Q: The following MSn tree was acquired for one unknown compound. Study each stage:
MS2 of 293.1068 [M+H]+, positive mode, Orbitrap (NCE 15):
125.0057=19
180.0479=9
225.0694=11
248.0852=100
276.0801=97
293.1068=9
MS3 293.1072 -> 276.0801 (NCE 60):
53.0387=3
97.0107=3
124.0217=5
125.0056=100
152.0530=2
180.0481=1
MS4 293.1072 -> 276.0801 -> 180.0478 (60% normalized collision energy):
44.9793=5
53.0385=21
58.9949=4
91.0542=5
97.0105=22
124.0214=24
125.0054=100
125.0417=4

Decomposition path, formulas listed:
C13H17N4O2S+ -(H3N)-> C13H14N3O2S+ -(C4H4N2O)-> C9H10NOS+
Question: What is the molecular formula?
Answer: C13H16N4O2S
Question: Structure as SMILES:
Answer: n1(CC(C)(NC(=O)c2cc(C)cs2)C(N)=O)cccn1
